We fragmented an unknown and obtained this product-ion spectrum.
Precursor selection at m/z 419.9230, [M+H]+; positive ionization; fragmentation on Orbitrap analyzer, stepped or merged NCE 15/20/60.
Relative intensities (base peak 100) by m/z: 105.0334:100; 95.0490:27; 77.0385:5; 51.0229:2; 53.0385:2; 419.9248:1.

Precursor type [M+H]+; M(neutral) = 419.9230 - 1.0073 = 418.9157 Da.
The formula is C17H11Br2NO2 (+0.2 ppm, RDBE 12).
Working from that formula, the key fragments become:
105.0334 C7H5O+, loss of C10H7Br2NO; benzoyl
95.0490 C6H7O+, loss of C11H5Br2NO
77.0385 C6H5+, loss of C11H7Br2NO2; phenyl
Fragmentation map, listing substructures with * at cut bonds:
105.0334 *C(=O)c1ccccc1
77.0385 *c1ccccc1
What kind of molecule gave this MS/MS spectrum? Quinolines and derivatives / Haloquinolines
Final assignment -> Broxaldine, C17H11Br2NO2, Cc1ccc2c(Br)cc(Br)c(OC(=O)c3ccccc3)c2n1
